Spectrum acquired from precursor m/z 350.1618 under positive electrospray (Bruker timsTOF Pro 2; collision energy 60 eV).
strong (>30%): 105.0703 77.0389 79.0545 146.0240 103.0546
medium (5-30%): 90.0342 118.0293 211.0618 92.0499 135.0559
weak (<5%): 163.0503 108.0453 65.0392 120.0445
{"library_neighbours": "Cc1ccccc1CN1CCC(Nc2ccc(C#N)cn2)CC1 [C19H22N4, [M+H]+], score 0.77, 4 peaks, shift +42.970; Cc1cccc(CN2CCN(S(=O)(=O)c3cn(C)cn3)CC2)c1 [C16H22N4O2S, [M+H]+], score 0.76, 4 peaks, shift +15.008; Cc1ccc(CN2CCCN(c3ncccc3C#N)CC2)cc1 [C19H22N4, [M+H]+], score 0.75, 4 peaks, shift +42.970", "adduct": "[M+H]+", "formula": "C19H19N5O2", "fragments": "146.0240 C8H4NO2+, 105.0703 C8H9+, 103.0546 C8H7+, 79.0545 C6H7+, 77.0389 C6H5+", "smiles": "NC(=O)Nc1cccc(C(=O)Nc2ccnn2CCc2ccccc2)c1"}
